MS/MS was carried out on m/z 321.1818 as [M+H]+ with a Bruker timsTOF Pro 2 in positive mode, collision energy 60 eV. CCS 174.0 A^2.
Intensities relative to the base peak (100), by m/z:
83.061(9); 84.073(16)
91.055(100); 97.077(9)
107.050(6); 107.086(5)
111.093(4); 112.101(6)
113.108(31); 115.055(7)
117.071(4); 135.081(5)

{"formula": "C17H24N2O4", "rdbe": "7", "groups": "carboxylic acid, amide, tertiary amine, benzene ring, piperazine", "smiles": "Cc1ccccc1OC(C)C(=O)N1CCN(C(C)C(=O)O)CC1"}
